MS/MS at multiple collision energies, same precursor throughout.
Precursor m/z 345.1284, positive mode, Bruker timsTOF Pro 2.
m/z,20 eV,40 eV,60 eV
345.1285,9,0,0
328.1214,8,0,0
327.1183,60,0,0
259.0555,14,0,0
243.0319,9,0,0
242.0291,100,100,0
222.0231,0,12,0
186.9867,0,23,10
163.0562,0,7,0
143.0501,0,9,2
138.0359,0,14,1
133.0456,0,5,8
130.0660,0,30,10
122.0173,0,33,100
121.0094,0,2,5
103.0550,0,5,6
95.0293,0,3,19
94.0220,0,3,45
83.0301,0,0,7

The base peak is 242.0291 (C10H9FNO3S+) when the collision energy is low and 122.0173 (C7H3FO+) when it is high.
adduct: [M+H]+
fragments: 327.1183 C15H20FN2O3S+, 259.0555 C10H12FN2O3S+, 242.0291 C10H9FNO3S+, 186.9867 C7H4FO3S+, 138.0359 C7H5FNO+, 122.0173 C7H3FO+, 95.0293 C6H4F+, 94.0220 C6H3F+
formula: C15H21FN2O4S
smiles: CCCC(O)CNC(=O)c1ccc(F)c(S(=O)(=O)NC2CC2)c1
name: 3-(cyclopropylsulfamoyl)-4-fluoro-N-(2-hydroxypentyl)benzamide
